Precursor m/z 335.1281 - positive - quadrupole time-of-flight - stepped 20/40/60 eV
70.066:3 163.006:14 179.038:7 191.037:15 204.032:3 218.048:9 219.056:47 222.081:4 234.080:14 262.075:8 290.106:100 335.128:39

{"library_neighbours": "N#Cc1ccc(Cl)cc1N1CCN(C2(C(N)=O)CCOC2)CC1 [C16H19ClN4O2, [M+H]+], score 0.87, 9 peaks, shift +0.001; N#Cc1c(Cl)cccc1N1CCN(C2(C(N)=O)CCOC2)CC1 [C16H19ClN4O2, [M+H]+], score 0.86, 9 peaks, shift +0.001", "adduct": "[M+H]+", "neutral_mass": "334.1197", "formula": "C16H19ClN4O2", "fragments": "290.106 C15H17ClN3O+, 234.080 C12H13ClN3+, 218.048 C11H9ClN3+, 191.037 C10H8ClN2+, 163.006 C8H4ClN2+", "groups": "amide, tertiary amine, aniline nitrogen, nitrile, benzene ring, piperazine, aryl chloride", "smiles": "N#Cc1ccc(N2CCN(C3(C(N)=O)CCOC3)CC2)cc1Cl", "name": "3-[4-(3-chloro-4-cyanophenyl)piperazin-1-yl]oxolane-3-carboxamide"}
